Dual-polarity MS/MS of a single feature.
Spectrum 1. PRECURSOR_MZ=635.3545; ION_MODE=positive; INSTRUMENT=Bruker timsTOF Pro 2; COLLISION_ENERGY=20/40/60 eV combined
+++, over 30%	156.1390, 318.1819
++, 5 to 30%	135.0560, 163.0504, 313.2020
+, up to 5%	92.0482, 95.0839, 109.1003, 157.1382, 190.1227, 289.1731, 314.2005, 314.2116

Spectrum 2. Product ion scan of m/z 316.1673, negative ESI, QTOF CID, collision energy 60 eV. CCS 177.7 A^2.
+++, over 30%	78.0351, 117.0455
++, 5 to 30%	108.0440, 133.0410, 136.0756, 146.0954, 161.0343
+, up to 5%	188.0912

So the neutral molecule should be 317.1736 from 635.3545 as [2M+H]+, 317.1746 from 316.1673 as [M-H]-.
FORMULA	C17H23N3O3
FRAGMENTS	from the [M-H]- precursor, 161.0343 C8H5N2O2-; 136.0756 C8H10NO-; 133.0410 C7H5N2O-; 117.0455 C7H5N2-; 78.0351 C5H4N-
SMILES	O=C(NCC(=O)N1CCCC1C1CCOCC1)c1cccnc1
NAME	N-{2-[2-(oxan-4-yl)pyrrolidin-1-yl]-2-oxoethyl}pyridine-3-carboxamide
